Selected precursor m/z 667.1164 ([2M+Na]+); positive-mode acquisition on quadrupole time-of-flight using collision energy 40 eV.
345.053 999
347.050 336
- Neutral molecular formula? C14H12ClFN4O2
